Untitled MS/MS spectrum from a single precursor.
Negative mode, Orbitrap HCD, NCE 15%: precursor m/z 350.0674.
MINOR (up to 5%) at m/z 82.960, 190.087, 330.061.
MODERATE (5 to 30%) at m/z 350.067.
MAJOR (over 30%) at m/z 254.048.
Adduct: [M-H]-
Neutral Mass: 351.0752
Fragments: 330.061 C14H14F2NO4S-; 254.048 C11H12NO4S-
Formula: C14H16F3NO4S
Smiles: COC(CNS(=O)(=O)CCC(F)(F)F)c1cc2ccccc2o1
